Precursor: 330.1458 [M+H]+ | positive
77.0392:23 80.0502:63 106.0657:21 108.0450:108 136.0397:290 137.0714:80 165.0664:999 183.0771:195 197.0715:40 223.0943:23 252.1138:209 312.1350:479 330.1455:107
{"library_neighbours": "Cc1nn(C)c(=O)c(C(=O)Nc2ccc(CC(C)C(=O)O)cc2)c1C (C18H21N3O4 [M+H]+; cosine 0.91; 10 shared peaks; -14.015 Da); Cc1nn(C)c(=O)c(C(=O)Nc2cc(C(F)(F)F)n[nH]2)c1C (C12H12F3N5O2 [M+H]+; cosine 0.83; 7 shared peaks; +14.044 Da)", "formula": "C17H19N3O4", "diagnostic_ions": "77.0392 = phenyl", "smiles": "Cc1nn(C)c(=O)c(C(=O)Nc2ccc(CCC(=O)O)cc2)c1C", "name": "3-[4-(2,5,6-trimethyl-3-oxo-2,3-dihydropyridazine-4-amido)phenyl]propanoic acid", "instrument": "Bruker timsTOF Pro 2", "collision_energy": "20/40/60 eV combined", "ccs": "179.3"}
